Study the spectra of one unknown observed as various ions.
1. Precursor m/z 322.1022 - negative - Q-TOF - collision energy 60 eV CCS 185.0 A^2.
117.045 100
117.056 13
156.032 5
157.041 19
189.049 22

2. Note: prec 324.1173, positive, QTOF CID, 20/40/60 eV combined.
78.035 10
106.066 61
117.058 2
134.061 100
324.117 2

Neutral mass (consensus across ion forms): 323.1095 from 322.1022 as [M-H]-, 323.1100 from 324.1173 as [M+H]+
What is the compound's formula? C18H17N3OS. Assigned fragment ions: from the [M+H]+ precursor, 134.061 C8H8NO+, 106.066 C7H8N+, 78.035 C5H4N+. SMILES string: Cc1csc(-c2cccc(NC(=O)CCc3ccccn3)c2)n1.
